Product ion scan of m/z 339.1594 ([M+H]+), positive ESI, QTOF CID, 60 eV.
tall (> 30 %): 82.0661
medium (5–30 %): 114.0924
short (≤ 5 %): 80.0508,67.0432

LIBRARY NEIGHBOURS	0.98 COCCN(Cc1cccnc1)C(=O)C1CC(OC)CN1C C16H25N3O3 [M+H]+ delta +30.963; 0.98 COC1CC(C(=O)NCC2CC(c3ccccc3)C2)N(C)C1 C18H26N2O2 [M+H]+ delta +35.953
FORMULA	C16H23ClN4O2
FRAGMENTS	114.0924 C6H12NO+, 82.0661 C5H8N+
SMILES	COC1CC(C(=O)N2CCN(c3ccc(Cl)cn3)CC2)N(C)C1
NAME	1-(5-chloropyridin-2-yl)-4-[(2S,4S)-4-methoxy-1-methylpyrrolidine-2-carbonyl]piperazine
